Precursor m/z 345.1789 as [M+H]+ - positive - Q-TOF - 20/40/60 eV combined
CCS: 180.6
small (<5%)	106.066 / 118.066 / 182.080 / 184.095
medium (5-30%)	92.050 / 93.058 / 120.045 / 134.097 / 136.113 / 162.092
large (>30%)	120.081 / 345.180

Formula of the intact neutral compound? C17H23F3N2O2
Annotation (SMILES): CC(C)C(C(=O)N1CCC(CO)(C(F)(F)F)CC1)c1cccnc1
Can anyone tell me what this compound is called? 1-[4-(hydroxymethyl)-4-(trifluoromethyl)piperidin-1-yl]-3-methyl-2-(pyridin-3-yl)butan-1-one
